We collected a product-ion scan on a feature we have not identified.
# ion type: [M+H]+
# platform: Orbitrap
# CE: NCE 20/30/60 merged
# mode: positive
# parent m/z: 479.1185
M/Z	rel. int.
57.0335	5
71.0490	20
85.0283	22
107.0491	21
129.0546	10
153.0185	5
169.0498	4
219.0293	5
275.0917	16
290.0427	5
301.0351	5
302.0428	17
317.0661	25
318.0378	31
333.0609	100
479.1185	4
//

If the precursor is [M+H]+, then M = 479.1185 - 1.0073 = 478.1112 Da.
5 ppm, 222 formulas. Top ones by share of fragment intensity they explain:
C24H25ClFO5P 0.0 ppm, 100%
C15H21F2N8O4PS 0.0 ppm, 98%
C18H33Cl2O6PS -0.1 ppm, 91%
C22H22O12 +0.2 ppm, 100%
C22H27ClF3O2PS +0.5 ppm, 98%
Coverage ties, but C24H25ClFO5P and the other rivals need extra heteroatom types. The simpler C22H22O12 is right (+0.2 ppm; RDBE 12).
So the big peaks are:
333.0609 C16H13O8+, loss of an anhydro-deoxyhexose (C6H10O4)
318.0378 C15H10O8+, loss of C7H13O4
317.0661 C16H13O7+, loss of C6H10O5
302.0428 C15H10O7+, loss of C7H13O5
107.0491 C7H7O+, loss of C15H16O11
85.0283 C4H5O2+, loss of C18H18O10
71.0490 C4H7O+, loss of C18H16O11
NPClassifier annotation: Shikimates and Phenylpropanoids / Flavonoids
So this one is Mearnsitrin, C22H22O12, with SMILES COc1c(O)cc(-c2oc3cc(O)cc(O)c3c(=O)c2OC2OC(C)C(O)C(O)C2O)cc1O.
